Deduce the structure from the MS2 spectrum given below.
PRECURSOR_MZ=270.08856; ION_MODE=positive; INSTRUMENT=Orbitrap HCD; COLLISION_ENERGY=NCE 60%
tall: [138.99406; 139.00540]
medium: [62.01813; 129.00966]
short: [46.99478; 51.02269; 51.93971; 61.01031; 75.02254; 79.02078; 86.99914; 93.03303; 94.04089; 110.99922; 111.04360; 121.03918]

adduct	[M+H]+
neutral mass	269.0819
precursor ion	C13H17ClNO3+
fragments	139.00540 C9HNO+, 138.99406 C7H4ClO+, 111.04360 C6H7O2+, 110.99922 C6H4Cl+
formula	C13H16ClNO3
rdbe	6
smiles	CC(C)CC(NC(=O)c1ccccc1Cl)C(=O)O
